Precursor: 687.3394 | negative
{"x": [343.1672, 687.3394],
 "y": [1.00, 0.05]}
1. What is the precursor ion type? [2M-H]-
2. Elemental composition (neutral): C19H24N2O4
3. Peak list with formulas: 343.1672 C19H23N2O4-
4. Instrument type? Bruker timsTOF Pro 2
5. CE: 20 eV
6. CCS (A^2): 258.2
